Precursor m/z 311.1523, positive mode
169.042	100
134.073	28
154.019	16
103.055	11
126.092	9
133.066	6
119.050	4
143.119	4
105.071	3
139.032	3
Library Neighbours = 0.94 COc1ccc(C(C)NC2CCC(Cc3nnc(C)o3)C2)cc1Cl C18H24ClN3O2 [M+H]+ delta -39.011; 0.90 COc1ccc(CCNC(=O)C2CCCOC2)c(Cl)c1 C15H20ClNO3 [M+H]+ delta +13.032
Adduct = [M+H]+
Neutral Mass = 310.1448
Formula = C16H23ClN2O2
Precursor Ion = C16H24ClN2O2+
Groups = amide; methoxy; tertiary amine; benzene ring; piperidine; aryl chloride
Smiles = COc1ccc(C(C)N2CCC(CC(N)=O)CC2)cc1Cl
Instrument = Bruker timsTOF Pro 2
Collision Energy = 40 eV
Ccs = 173.7
